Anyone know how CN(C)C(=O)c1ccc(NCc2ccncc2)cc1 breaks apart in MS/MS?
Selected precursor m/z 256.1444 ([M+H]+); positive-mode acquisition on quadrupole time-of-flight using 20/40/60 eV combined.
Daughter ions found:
211.087; 100 = C13H11N2O+ | 93.057; 28 = C6H7N+ | 92.050; 22 = C6H6N+ | 256.146; 18 = C15H18N3O+ | 72.045; 10 = C3H6NO+ | 168.070; 6 | 80.049; 5 = C5H6N+ | 120.044; 5 = C7H6NO+ | 183.091; 5 = C12H11N2+ | 91.041; 4 = C6H5N+ | 119.038; 4 = C7H5NO+ | 182.084; 3 = C12H10N2+ | 167.074; 3 = C12H9N+ | 181.078; 3 = C12H9N2+ | 156.082; 2 | 65.039; 2
Collision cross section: 165.8
